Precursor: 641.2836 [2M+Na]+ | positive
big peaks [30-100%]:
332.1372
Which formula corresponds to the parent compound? C18H19N3O2. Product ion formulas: 332.1372 C18H19N3NaO2+. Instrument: Bruker timsTOF Pro 2. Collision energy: 20/40/60 eV combined. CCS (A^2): 228.6.
